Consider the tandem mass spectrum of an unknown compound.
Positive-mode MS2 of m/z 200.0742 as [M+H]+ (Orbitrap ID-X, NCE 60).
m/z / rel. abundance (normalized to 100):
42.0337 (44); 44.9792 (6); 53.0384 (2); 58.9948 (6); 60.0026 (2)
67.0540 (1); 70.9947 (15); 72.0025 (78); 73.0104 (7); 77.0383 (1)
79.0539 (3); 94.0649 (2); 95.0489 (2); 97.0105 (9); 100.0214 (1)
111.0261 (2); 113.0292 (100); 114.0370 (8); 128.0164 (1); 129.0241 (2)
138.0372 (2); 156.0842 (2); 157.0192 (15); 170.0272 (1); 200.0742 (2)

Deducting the [M+H]+ adduct from the precursor gives 200.0742 - 1.0073 = 199.0669 Da.
Candidates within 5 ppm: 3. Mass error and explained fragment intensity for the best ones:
C7H7F2N5 -0.1 ppm, 22%
C9H13NO2S +1.1 ppm, 100%
C6H14FNO3S -4.6 ppm, 46%
Only C9H13NO2S explains m/z 138.0372, assigning it to C7H8NS+; C6H14FNO3S does not.
Formula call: C9H13NO2S | +1.1 ppm | RDBE 4
Interpretation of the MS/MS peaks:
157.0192 C6H7NO2S+, loss of C3H7
114.0370 C5H8NS+, loss of C4H6O2
113.0292 C5H7NS+, loss of C4H7O2
97.0105 C5H5S+, loss of C4H9NO2
Fragmentation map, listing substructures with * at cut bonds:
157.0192 *Cc1nc(C)sc1C(=O)O
114.0370 *Cc1nc(C)sc1*
113.0292 *Cc1nc(C)sc1*
Annotated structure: 2-methyl-4-(2-methylpropyl)-1,3-thiazole-5-carboxylic acid (C9H13NO2S), n1c(C)sc(C(=O)O)c1CC(C)C
